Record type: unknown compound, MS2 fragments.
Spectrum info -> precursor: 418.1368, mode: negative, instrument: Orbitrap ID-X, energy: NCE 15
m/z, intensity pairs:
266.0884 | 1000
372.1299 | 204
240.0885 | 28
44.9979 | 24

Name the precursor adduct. [M+HCOO]-. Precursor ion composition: C18H20N5O7-. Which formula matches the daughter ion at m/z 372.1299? C17H18N5O5-. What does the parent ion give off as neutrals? CH2O2 (formic acid from the adduct) to 372.1299. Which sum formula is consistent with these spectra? C17H19N5O5. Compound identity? N6-(4-Hydroxybenzyl)-adenosine. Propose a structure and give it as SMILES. O1C(CO)C(O)C(O)C1n1cnc2c(NCc3ccc(O)cc3)ncnc21. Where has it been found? Solanum lycopersicum, Gastrodia elata.
